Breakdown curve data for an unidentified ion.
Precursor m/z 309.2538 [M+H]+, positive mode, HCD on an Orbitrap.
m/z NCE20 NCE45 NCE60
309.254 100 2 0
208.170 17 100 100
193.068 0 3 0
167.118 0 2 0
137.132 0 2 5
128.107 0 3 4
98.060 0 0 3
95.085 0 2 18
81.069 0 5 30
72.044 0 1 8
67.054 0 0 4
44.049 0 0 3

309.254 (C18H33N2O2+) dominates at low energy and 208.170 (C13H22NO+) at high energy.
FRAGMENTS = 208.170 C13H22NO+, 95.085 C7H11+, 81.069 C6H9+
FORMULA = C18H32N2O2
SMILES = O=C(NCCN1CCC(O)CC1)C1CCCC2CCCCC21
